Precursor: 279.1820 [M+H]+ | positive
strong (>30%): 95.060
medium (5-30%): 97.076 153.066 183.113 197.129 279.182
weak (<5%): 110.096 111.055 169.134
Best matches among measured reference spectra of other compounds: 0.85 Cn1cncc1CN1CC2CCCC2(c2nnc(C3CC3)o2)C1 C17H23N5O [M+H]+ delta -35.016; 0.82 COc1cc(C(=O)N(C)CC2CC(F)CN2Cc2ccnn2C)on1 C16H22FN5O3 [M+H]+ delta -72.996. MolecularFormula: C14H22N4O2. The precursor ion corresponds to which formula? C14H23N4O2+. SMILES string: C(OCc1nccn1C)C(=O)NC12CCCC1NCC2. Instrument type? Orbitrap ID-X. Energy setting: 30% (normalized).
